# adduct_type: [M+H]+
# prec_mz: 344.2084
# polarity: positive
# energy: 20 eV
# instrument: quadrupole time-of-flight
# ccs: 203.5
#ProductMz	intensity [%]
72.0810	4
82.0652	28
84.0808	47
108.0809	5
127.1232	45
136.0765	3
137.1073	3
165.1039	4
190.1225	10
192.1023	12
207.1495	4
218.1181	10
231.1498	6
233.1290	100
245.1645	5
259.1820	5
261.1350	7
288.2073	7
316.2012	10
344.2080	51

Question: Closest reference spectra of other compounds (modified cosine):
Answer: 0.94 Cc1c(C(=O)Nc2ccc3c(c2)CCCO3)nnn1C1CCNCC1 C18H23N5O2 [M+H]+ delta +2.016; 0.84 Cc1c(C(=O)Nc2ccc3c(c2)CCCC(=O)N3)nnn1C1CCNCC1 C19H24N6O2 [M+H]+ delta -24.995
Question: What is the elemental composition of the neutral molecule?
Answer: C18H25N5O2
Question: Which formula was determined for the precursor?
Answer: C18H26N5O2+
Question: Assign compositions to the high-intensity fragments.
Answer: 261.1350 C13H17N4O2+, 84.0808 C5H10N+, 82.0652 C5H8N+
Question: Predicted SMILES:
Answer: CCOc1ccc(NC(=O)c2nnn(C3CCNCC3)c2C)cc1C
Question: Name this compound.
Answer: N-(4-ethoxy-3-methylphenyl)-5-methyl-1-(piperidin-4-yl)-1H-1,2,3-triazole-4-carboxamide
